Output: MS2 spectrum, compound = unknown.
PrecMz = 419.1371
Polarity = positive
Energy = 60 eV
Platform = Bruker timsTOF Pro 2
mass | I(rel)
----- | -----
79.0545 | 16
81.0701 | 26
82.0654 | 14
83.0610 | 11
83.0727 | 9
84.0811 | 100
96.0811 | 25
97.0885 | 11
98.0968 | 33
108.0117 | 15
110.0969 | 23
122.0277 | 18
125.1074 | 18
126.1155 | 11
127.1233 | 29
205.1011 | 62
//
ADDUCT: [M+H]+
NEUTRAL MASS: 418.1286
FRAGMENTS: 127.1233 C7H15N2+; 125.1074 C7H13N2+; 122.0277 C3H8NO2S+; 110.0969 C7H12N+; 98.0968 C6H12N+; 96.0811 C6H10N+; 84.0811 C5H10N+; 81.0701 C6H9+
DIAGNOSTIC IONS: 84.0811 = tetrahydropyridinium (piperidine type)
FORMULA: C17H21F3N4O3S
RDBE: 8
SMILES: CS(=O)(=O)NCC1CCCCN1Cc1nc(-c2cccc(C(F)(F)F)c2)no1
